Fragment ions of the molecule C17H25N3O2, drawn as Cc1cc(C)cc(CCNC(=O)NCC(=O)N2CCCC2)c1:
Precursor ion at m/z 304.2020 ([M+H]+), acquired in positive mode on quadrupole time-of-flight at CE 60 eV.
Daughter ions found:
72.0825;1.00 = C4H10N+
84.0820;0.56 = C5H10N+
91.0554;0.15 = C7H7+
105.0707;0.36 = C8H9+
118.0784;0.15 = C9H10+
129.1031;0.36 = C6H13N2O+
131.0863;0.16 = C10H11+
133.1020;0.44 = C10H13+
